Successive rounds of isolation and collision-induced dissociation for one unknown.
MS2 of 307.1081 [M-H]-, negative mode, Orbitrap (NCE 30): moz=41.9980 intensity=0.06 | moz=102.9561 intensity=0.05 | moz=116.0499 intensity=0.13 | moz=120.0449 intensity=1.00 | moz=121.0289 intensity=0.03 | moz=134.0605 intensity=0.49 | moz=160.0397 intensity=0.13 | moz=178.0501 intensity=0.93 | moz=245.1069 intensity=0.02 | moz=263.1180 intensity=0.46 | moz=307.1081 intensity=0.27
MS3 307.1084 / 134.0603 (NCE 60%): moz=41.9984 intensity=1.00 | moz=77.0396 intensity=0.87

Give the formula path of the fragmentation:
C18H15N2O3-, minus C10H7NO2 gives C8H8NO-
Give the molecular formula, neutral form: C18H16N2O3
Can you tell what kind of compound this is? Benzene and substituted derivatives
Elucidated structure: O=C(NC(Cc1c[nH]c2ccccc12)C(=O)O)c1ccccc1
Which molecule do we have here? N-benzoyltryptophan
